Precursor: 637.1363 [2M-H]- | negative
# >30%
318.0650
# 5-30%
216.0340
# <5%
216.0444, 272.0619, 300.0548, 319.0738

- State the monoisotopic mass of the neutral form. 319.0724
- What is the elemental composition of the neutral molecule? C15H14ClN3O3
- Fragment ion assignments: 318.0650 C15H13ClN3O3-, 216.0340 C11H7ClN3-
- Suggested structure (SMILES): c12cc(C)cc(Cl)c1ncc(C#N)c2NCC(C)(O)C(=O)O
- MS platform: Bruker timsTOF Pro 2
- Which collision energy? stepped 20/40/60 eV
- CCS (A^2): 230.1
